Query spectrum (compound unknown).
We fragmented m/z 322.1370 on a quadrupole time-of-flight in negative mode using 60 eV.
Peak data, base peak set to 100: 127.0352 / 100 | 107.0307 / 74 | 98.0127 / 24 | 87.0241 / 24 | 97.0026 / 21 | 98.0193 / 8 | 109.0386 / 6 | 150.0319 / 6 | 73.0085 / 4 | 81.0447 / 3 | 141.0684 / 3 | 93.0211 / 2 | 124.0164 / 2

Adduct [M-H]- -> M = 322.1370 + 1.0073 = 323.1443 Da
36 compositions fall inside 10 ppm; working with C16H19F2N3O2 (-0.8 ppm; RDBE 8).
What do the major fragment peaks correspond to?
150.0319 C6H4N3O2-, loss of C10H14F2
127.0352 C7H5F2-, loss of C9H13N3O2
107.0307 C7H4F-, loss of C9H14FN3O2
87.0241 C7H3-, loss of C9H15F2N3O2
81.0447 C4H5N2-, loss of C12H13F2NO2
73.0085 C6H-, loss of C10H17F2N3O2
Formula C16H19F2N3O2 - structure Cc1noc(C(C)C)c1NC(=O)NCCc1cc(F)cc(F)c1.
